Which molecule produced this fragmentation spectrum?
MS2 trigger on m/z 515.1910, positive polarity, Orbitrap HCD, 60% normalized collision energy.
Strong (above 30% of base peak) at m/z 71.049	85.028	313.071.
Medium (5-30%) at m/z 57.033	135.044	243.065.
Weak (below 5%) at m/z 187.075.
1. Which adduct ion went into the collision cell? [M+H]+
2. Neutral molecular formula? C27H30O10
3. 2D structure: COc1ccc(-c2oc3c(CC=C(C)C)c(O)cc(O)c3c(=O)c2OC2OC(C)C(O)C(O)C2O)cc1
4. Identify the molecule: Baohuoside I
